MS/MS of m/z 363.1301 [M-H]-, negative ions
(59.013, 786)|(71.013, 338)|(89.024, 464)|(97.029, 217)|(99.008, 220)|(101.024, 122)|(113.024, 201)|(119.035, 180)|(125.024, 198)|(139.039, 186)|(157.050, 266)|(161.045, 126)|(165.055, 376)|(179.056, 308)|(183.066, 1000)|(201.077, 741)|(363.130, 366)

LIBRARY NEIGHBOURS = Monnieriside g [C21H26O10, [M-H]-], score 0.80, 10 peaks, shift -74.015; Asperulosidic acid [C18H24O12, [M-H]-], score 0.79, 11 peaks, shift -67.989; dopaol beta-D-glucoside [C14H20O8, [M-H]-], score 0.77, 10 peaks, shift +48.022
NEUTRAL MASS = 364.1369
CANDIDATE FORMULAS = C15H24O10 (+1.2 ppm), C16H28O5S2 (-1.2 ppm), C15H23F2N2O4P (+2.8 ppm); 46 CHNOPSFCl formulas within 5 ppm
FORMULA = C15H24O10
NEUTRAL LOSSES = C6H10O5 (an anhydrohexose) to 201.077; C6H12O6 (a hexose) to 183.066
CLASS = Lipids and lipid-like molecules > Prenol lipids > Terpene glycosides
NP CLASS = Terpenoids / Monoterpenoids / Iridoids monoterpenoids
SMILES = CC1(O)CC(O)C2(O)C=COC(OC3OC(CO)C(O)C(O)C3O)C12
NAME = Harpagide
REPORTED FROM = Scrophularia ningpoensis, Harpagophytum procumbens, among others
INSTRUMENT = Orbitrap ID-X
COLLISION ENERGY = merged NCE 20/30/60
